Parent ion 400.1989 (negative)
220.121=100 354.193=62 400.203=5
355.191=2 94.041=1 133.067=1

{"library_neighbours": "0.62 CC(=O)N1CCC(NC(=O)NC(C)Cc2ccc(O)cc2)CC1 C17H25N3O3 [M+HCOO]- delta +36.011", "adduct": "[M+HCOO]-", "candidate_formulas": "C19H25N5O2 (-0.4 ppm), C11H27ClFN9O (-1.2 ppm), C14H28F3N5S (-3.0 ppm), C11H26FN7O5 (+7.7 ppm); 30 CHNOPSFCl formulas within 10 ppm", "formula": "C19H25N5O2", "fragments": "354.193 C19H24N5O2-, 220.121 C10H14N5O-", "smiles": "O=C(NC(CO)Cc1ccccc1)NC1CCCN(c2ncccn2)C1", "instrument": "Bruker timsTOF Pro 2", "collision_energy": "20/40/60 eV combined", "ccs": "203.7"}
